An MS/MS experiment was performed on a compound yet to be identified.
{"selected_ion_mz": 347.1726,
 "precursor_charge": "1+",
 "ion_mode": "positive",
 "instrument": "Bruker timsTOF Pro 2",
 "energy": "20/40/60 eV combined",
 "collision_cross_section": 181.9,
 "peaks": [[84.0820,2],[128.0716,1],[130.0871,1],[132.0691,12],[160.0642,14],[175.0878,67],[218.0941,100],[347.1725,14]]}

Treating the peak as [M+H]+ leaves a neutral of 347.1726 - 1.0073 = 346.1653 Da.
My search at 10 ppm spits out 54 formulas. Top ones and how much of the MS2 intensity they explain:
C10H22N10O2S +1.5 ppm, 99%
C9H24ClFN8O3 +2.7 ppm, 51%
C17H22N4O4 +3.5 ppm, 99%
Fragment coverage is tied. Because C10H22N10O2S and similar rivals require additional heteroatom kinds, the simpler C17H22N4O4 is chosen (+3.5 ppm; RDBE 9).
MS2 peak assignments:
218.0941 C11H12N3O2+, loss of C6H11NO2
175.0878 C10H11N2O+, loss of C7H12N2O3
160.0642 C9H8N2O+, loss of C8H15N2O3
132.0691 C8H8N2+, loss of C9H15N2O4
Identification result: 1-{[(5-methoxy-1-methyl-1H-1,3-benzodiazol-2-yl)methyl]carbamoyl}piperidine-3-carboxylic acid (C17H22N4O4) with SMILES COc1ccc2c(c1)nc(CNC(=O)N1CCCC(C(=O)O)C1)n2C.
